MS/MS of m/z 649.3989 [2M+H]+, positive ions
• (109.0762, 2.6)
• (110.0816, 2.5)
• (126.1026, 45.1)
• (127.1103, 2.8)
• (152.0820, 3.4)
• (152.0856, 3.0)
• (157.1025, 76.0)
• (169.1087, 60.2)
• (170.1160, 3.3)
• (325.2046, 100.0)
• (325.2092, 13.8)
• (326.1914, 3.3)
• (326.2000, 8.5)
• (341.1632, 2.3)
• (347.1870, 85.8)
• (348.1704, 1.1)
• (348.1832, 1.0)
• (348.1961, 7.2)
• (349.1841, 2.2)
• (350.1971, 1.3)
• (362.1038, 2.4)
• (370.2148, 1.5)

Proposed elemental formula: C19H24N4O
Peak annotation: 325.2046 C19H25N4O+; 169.1087 C7H13N4O+; 157.1025 C12H13+; 152.0820 C7H10N3O+; 126.1026 C6H12N3+
Proposed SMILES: Cn1nccc1CCNC(=O)NC1CC2CCCc3cccc1c32
Instrument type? Bruker timsTOF Pro 2
Collision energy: 40 eV
Collision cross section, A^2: 249.0
